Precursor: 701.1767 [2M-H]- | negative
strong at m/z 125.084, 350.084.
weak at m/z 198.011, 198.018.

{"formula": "C15H18ClN5OS", "precursor_ion": "C30H35Cl2N10O2S2-", "fragments": "350.084 C15H17ClN5OS-, 125.084 C5H9N4-", "groups": "urea; thioether; benzene ring; aryl chloride", "smiles": "CCc1nc(CNC(=O)NC2CCSc3ccc(Cl)cc32)n[nH]1", "instrument": "Bruker timsTOF Pro 2", "collision_energy": "20/40/60 eV combined", "ccs": "253.5"}
